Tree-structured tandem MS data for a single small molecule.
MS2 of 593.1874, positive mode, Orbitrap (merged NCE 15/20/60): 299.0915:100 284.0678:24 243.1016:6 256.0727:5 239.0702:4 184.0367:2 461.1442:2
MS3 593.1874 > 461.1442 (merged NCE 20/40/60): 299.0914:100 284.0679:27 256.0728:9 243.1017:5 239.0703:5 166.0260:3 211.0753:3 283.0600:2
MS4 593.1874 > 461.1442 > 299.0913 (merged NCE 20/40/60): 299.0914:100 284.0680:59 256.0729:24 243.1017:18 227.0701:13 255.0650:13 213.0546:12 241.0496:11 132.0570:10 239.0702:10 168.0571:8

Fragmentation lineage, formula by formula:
C28H33O14+ -(C5H8O4)-> C23H25O10+ -(C6H10O5)-> C17H15O5+
Adduct	[M+H]+
Formula	C28H32O14
Smiles	COc1ccc(-c2coc3cc(OC4OC(COC5OCC(O)(CO)C5O)C(O)C(O)C4O)c(OC)cc3c2=O)cc1
